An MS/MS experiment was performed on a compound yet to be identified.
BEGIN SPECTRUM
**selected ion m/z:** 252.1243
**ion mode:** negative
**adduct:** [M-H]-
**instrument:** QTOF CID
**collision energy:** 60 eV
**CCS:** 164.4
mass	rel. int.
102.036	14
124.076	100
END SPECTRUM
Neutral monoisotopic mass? 253.1314
The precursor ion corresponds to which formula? C13H18NO4-
Top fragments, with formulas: 124.076 C7H10NO-; 102.036 C7H4N-
The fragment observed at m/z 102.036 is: C7H4N-
Loss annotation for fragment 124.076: C6H8O3
Determine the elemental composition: C13H19NO4
rdbe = 5
What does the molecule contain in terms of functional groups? carboxylic acid; amide; methoxy; pyrrolidine
Name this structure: 3-methoxy-1-[(1R,3r,5S)-bicyclo[3.1.0]hexane-3-carbonyl]pyrrolidine-3-carboxylic acid
Putative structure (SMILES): COC1(C(=O)O)CCN(C(=O)C2CC3CC3C2)C1
